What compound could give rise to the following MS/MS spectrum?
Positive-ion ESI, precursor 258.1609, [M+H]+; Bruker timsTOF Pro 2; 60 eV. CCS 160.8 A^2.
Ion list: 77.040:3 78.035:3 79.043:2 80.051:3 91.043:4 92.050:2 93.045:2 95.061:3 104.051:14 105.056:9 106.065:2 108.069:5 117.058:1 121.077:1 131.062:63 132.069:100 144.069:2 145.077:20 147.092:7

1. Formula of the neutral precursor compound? C15H19N3O
2. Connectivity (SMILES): Cc1ccnc(C(NC(=O)C2CC=CC2)C2CC2)n1
